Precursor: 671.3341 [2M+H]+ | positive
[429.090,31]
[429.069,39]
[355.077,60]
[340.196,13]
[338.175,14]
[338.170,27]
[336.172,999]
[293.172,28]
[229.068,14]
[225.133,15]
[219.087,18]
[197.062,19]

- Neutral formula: C20H21N3O2
- Give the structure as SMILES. CCN(CC)C(=O)c1ccc(-c2nnc(-c3ccccc3C)o2)cc1
- Instrument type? Bruker timsTOF Pro 2
- Which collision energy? stepped 20/40/60 eV
- Collision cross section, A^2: 234.4
